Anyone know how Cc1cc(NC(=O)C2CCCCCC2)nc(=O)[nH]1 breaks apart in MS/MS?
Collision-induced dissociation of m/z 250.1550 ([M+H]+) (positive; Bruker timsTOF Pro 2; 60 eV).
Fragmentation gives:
66.0334/15 [C4H4N+]
67.0293/25 [C3H3N2+]
69.0082/5
83.0600/35 [C4H7N2+]
85.0400/4
108.0556/67 [C5H6N3+]
109.0401/94 [C5H5N2O+]
126.0664/100 [C5H8N3O+]
